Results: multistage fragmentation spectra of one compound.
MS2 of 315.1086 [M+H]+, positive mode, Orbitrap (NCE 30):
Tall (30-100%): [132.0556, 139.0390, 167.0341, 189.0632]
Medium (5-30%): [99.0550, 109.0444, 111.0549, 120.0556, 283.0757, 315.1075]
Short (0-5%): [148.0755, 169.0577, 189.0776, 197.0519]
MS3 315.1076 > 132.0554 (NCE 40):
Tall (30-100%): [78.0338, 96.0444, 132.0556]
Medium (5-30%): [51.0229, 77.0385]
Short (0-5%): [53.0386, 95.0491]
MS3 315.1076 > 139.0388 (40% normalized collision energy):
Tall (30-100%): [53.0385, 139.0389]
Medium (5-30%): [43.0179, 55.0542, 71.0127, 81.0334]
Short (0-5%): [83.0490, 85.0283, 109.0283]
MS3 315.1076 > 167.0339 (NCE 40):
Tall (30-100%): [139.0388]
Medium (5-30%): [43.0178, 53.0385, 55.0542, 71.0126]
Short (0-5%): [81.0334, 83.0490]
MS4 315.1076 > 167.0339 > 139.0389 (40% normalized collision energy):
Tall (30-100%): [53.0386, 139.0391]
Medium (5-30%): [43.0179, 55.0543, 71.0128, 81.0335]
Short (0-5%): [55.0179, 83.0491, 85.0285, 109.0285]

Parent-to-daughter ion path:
C15H15N4O4+ -(C8H9NO4)-> C7H6N3+
C15H15N4O4+ -(C8H8N4O)-> C7H7O3+
C15H15N4O4+ -(C7H8N4)-> C8H7O4+ -(CO)-> C7H7O3+
What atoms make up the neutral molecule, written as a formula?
C15H14N4O4
Exam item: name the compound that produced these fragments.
2-[(6-methyl-4-oxo-4H-pyran-3-yl)oxy]-N-([1,2,4]triazolo[4,3-a]pyridin-3-ylmethyl)acetamide
Compound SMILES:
Cc1cc(=O)c(OCC(=O)NCc2nnc3ccccn23)co1
